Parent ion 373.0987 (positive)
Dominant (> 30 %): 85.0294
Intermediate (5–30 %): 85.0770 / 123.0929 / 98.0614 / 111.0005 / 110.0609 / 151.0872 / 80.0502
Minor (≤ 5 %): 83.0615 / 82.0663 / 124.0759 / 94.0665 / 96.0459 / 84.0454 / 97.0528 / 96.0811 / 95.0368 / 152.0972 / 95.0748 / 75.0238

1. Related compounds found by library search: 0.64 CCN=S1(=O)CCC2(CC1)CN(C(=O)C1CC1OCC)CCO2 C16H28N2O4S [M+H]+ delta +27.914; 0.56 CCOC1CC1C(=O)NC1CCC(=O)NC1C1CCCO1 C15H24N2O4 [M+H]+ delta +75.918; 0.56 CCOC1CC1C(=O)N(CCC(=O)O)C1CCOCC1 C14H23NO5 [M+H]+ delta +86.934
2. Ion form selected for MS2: [M+H]+
3. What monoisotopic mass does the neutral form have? 372.0911
4. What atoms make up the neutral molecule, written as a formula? C16H21ClN2O4S
5. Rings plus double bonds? 7
6. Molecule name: 1-(2-chlorobenzenesulfonyl)-4-(2-ethoxycyclopropanecarbonyl)piperazine
7. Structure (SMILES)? CCOC1CC1C(=O)N1CCN(S(=O)(=O)c2ccccc2Cl)CC1
8. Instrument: Bruker timsTOF Pro 2
9. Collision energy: 60 eV
10. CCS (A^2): 179.7
